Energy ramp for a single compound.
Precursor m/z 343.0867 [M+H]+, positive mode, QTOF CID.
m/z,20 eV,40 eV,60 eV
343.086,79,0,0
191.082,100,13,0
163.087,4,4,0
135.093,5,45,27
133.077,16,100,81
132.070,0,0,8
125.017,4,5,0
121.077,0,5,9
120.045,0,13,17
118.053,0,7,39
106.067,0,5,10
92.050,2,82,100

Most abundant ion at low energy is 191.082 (C10H11N2O2+); at high energy it is 92.050 (C6H6N+).
Fragment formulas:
191.082 C10H11N2O2+, 135.093 C8H11N2+, 133.077 C8H9N2+, 120.045 C7H6NO+, 118.053 C7H6N2+, 92.050 C6H6N+
Which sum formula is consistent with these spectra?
C16H14N4O3S
Structure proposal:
CN1C(=O)COC(c2nc(-c3cccs3)no2)C1c1cccnc1
Which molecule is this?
rac-(5R,6S)-4-methyl-5-(pyridin-3-yl)-6-[3-(thiophen-2-yl)-1,2,4-oxadiazol-5-yl]morpholin-3-one
